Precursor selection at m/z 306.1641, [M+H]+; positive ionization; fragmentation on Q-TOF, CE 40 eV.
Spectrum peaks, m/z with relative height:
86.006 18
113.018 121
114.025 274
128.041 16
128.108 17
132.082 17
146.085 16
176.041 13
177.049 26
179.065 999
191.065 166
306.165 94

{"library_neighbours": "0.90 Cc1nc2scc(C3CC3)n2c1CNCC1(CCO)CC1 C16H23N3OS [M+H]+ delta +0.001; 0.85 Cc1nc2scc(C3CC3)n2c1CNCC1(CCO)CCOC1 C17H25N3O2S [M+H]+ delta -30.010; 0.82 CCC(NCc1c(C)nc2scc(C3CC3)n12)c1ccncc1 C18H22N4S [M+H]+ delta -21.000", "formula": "C16H23N3OS", "fragments": "191.065 C10H11N2S+, 179.065 C9H11N2S+", "rdbe": "7", "smiles": "c1(C2CC2)csc2nc(C)c(CNC3COCC3(C)C)n12"}
